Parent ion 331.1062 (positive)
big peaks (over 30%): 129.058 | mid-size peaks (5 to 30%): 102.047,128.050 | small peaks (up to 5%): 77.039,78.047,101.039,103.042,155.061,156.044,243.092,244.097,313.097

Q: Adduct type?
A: [M+H]+
Q: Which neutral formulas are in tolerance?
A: C10H20FN2O7P (-0.9 ppm), C11H20ClFN2O6 (-1.4 ppm), C18H13F3N2O (+2.8 ppm), C18H16F2N2S (-3.9 ppm), C9H16F6N2O4 (-7.6 ppm); 74 CHNOPSFCl formulas within 10 ppm
Q: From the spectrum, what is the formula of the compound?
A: C18H13F3N2O
Q: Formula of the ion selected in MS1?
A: C18H14F3N2O+
Q: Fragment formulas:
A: 129.058 C9H7N+; 128.050 C9H6N+
Q: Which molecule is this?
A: N-[2-methyl-5-(trifluoromethyl)phenyl]quinoline-6-carboxamide
Q: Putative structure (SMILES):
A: Cc1ccc(C(F)(F)F)cc1NC(=O)c1ccc2ncccc2c1
Q: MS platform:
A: Bruker timsTOF Pro 2
Q: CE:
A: 60 eV
Q: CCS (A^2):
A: 177.2
